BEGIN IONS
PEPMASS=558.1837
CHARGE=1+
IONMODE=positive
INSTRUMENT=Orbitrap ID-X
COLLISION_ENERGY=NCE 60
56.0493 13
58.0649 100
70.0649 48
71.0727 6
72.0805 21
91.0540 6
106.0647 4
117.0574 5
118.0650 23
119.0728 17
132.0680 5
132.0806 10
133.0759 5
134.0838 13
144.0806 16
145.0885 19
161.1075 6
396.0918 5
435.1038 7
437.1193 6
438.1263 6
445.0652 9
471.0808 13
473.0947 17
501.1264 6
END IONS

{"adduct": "[M+H]+", "neutral_mass": "557.1765", "precursor_ion": "C29H29ClN7OS+", "fragments": "473.0947 C24H18ClN6OS+, 145.0885 C10H11N+, 144.0806 C10H10N+, 119.0728 C8H9N+, 118.0650 C8H8N+, 72.0805 C4H10N+, 70.0649 C4H8N+, 58.0649 C3H8N+", "formula": "C29H28ClN7OS", "rdbe": "19", "groups": "tertiary amine, aniline nitrogen, benzene ring, pyridine, piperazine, thiazole, pyrimidine", "smiles": "CCn1c(=O)c(-c2ccc(-c3cncs3)cc2Cl)cc2cnc(Nc3ccc(N4CCN(C)CC4)cc3)nc21"}
